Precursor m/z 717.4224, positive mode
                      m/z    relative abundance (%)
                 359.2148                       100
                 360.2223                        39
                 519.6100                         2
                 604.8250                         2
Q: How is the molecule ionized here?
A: [2M+H]+
Q: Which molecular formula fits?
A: C18H28F2N2O3
Q: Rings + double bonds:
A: 5
Q: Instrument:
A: Bruker timsTOF Pro 2
Q: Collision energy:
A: 20 eV
Q: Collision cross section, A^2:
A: 255.8
